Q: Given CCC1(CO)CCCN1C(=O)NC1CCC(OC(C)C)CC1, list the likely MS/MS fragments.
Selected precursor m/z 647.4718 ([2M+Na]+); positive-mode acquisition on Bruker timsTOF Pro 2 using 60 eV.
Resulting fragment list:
strong (>30%): 152.104 [C7H15NNaO+] 335.230 [C17H32N2NaO3+]
medium (5-30%): 152.097 152.108 [C9H14NO+]
CCS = 256.3
